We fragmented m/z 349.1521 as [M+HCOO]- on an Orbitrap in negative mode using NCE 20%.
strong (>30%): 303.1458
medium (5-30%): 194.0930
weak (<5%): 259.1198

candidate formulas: C15H20N4O3 (+1.2 ppm), C13H22F2N4S (+1.9 ppm), C10H21ClN8O (+4.0 ppm), C14H25ClN2O3 (-4.8 ppm); 12 CHNOPSFCl formulas within 5 ppm
formula: C15H20N4O3
fragments: 303.1458 C15H19N4O3-; 194.0930 C9H12N3O2-
groups: amide, pyrazole
smiles: Cc1noc(C)c1CNC(=O)c1n[nH]c2c1CC(C)OC2C
